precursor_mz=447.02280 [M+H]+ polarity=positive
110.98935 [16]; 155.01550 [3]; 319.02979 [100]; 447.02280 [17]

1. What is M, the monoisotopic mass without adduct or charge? 446.0162
2. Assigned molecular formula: C20H15ClN2O4S2
3. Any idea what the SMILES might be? O=C(OCCN(C1=NS(=O)(=O)c2ccccc21)c1ccc(Cl)cc1)c1cccs1
4. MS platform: Orbitrap ID-X
5. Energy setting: 15% (normalized)
